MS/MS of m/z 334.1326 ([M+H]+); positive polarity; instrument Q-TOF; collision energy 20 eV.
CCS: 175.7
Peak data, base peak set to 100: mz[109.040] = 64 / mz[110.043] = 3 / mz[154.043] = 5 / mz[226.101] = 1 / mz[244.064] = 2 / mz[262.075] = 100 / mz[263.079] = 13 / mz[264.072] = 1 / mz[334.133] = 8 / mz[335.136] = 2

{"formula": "C17H20ClN3O2", "smiles": "Cc1[nH]cnc1C(=O)N1CC(c2cccc(Cl)c2)OCC1(C)C"}
